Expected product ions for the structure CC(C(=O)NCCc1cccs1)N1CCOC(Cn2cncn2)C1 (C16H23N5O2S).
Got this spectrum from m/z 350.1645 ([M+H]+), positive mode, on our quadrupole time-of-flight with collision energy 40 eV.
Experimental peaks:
195.125 ... 100% <C9H15N4O+>; 126.092 ... 19% <C7H12NO+>; 108.056 ... 6% <C5H6N3+>; 168.114 ... 2%
CCS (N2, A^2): 179.3
